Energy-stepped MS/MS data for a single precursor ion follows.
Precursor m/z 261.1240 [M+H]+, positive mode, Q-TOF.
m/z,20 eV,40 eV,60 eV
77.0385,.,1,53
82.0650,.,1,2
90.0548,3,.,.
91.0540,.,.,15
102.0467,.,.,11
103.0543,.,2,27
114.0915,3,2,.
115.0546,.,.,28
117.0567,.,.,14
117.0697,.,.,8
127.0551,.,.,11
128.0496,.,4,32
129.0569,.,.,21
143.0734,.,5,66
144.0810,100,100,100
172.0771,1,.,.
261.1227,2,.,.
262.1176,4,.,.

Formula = C14H16N2O3
Smiles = CC(NC(=O)Cc1cn(C)c2ccccc12)C(=O)O
